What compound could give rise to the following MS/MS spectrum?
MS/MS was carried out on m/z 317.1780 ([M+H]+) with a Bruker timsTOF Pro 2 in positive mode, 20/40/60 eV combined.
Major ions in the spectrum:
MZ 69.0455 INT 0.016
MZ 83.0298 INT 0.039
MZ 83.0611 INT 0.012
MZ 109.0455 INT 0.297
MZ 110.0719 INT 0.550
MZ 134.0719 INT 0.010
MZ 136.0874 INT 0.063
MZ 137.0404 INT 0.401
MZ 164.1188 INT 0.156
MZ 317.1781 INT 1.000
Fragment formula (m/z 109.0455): C7H6F+
Fragment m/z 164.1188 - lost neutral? C8H8FNO
Which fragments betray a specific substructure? 109.0455 = fluorobenzyl
Neutral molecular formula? C17H21FN4O
Total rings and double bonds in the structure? 9
Groups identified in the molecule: amide, aniline nitrogen, benzene ring, piperidine, imidazole, aryl fluoride
Proposed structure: C1CC(NC(=O)c2cccc(F)c2C)CCN1c1nccn1C
